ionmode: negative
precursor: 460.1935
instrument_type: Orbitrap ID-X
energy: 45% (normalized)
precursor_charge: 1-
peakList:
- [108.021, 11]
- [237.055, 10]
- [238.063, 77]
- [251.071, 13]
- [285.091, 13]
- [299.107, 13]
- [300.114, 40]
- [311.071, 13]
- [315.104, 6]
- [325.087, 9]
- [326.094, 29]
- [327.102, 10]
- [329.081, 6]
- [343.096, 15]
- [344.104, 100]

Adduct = [M-H]-
Neutral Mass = 461.2002
Precursor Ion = C28H27FNO4-
Fragments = 344.104 C22H16O4-; 300.114 C21H16O2-; 238.063 C15H10O3-
Formula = C28H28FNO4
Rdbe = 15
Class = Hydroxyflavonoids
Groups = phenol, tertiary amine, benzene ring
Smiles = CC1=C(c2cccc(O)c2)C(c2ccc(OCCN3CC(CF)C3)cc2)Oc2ccc(O)cc21
